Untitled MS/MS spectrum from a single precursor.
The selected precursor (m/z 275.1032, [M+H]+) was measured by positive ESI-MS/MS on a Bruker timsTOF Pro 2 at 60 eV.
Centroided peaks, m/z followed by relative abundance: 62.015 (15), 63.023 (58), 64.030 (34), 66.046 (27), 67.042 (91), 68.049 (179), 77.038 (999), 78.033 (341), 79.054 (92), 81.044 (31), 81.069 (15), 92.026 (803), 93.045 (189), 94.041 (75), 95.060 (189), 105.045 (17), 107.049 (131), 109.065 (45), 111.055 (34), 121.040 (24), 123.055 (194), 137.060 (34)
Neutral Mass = 274.0954
Precursor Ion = C14H15N2O4+
Formula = C14H14N2O4
Rdbe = 9
Groups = amide; methoxy; benzene ring; pyridine
Smiles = COc1cccc(OCC(=O)Nc2cccnc2O)c1
